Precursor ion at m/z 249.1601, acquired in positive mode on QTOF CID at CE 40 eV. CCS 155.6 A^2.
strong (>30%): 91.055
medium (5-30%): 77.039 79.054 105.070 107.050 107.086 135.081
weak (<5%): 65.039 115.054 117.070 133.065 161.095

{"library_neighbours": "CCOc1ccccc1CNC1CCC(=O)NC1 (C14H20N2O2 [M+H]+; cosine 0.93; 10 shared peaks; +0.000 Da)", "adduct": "[M+H]+", "candidate_formulas": "C14H20N2O2 (+1.4 ppm), C13H25ClO2 (-6.0 ppm), C7H17FN8O (+7.6 ppm); 7 CHNOPSFCl formulas within 10 ppm", "formula": "C14H20N2O2", "precursor_ion": "C14H21N2O2+", "fragments": "135.081 C9H11O+, 107.050 C7H7O+, 91.055 C7H7+", "smiles": "c1ccc(OCC)c(CNC(=O)NCC(=C)C)c1"}
